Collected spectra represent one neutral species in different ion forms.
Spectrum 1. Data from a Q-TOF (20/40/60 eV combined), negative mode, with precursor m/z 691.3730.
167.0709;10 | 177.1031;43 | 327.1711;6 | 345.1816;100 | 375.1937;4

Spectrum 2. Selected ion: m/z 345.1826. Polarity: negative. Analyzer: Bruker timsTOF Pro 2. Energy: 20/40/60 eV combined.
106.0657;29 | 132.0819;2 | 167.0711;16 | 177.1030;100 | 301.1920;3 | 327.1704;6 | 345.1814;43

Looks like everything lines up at 346.1901 from 691.3730 as [2M-H]-, 346.1899 from 345.1826 as [M-H]- neutral.
- Composition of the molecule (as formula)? C19H26N2O4
- Product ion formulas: from the [2M-H]- precursor, 345.1816 C19H25N2O4-, 327.1711 C19H23N2O3-, 177.1031 C10H13N2O-, 167.0709 C9H11O3-
- Identify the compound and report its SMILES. CCNC(=O)c1ccc(NC(=O)CC2(C(=O)O)CCCCC2)c(C)c1
- Library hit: 1-({[4-(ethylcarbamoyl)-2-methylphenyl]carbamoyl}methyl)cyclohexane-1-carboxylic acid
